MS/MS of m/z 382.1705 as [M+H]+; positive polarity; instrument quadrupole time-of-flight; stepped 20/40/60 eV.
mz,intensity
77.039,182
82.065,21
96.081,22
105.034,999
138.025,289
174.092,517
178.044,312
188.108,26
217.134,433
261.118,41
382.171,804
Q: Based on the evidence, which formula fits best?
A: C20H23N5OS
Q: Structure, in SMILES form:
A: Cn1cc(-c2csc(CN3CCC(NC(=O)c4ccccc4)CC3)n2)cn1
